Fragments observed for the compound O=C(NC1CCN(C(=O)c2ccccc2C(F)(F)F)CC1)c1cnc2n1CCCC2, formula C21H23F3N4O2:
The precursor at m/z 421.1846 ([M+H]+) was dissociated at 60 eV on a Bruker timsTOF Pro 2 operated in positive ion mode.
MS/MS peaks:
(81.046 5) | (82.053 3) C4H6N2+ | (94.066 3) C6H8N+ | (107.025 12) | (121.077 5) C7H9N2+ | (123.092 12) | (145.026 10) C7H4F3+ | (149.072 100) | (166.098 8) C8H12N3O+ | (173.021 28) C8H4F3O+
Ion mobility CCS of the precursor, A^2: 192.0
